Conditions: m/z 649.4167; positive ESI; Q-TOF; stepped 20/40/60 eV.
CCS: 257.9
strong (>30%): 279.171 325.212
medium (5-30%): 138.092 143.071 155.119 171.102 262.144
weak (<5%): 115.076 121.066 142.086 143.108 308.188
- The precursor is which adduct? [2M+H]+
- Calculate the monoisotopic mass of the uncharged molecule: 324.2049
- Write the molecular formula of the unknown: C17H28N2O4
- Which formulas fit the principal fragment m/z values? 325.212 C17H29N2O4+, 279.171 C15H23N2O3+, 171.102 C9H15O3+
- Elucidated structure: CCOC(=O)CC(C)(C)CC(=O)NC1CCC(=O)NC1C1CC1
- What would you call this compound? ethyl 4-[(2-cyclopropyl-6-oxopiperidin-3-yl)carbamoyl]-3,3-dimethylbutanoate
